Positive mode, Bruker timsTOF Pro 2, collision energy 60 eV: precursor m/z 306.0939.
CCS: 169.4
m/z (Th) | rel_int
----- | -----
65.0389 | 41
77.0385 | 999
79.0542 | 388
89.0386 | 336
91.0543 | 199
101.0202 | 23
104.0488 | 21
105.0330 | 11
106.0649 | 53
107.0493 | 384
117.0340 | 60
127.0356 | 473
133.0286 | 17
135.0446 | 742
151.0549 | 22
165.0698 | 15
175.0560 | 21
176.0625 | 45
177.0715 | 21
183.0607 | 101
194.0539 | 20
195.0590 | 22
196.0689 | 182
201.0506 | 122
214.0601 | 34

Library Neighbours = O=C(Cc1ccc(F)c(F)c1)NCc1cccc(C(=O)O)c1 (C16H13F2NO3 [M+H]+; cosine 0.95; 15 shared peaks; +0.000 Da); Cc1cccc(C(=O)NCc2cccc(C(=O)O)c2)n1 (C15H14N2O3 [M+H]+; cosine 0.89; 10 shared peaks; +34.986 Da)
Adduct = [M+H]+
Formula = C16H13F2NO3
Diagnostic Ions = 91.0543 = benzyl/tropylium; 77.0385 = phenyl
Smiles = O=C(Cc1cc(F)ccc1F)NCc1cccc(C(=O)O)c1
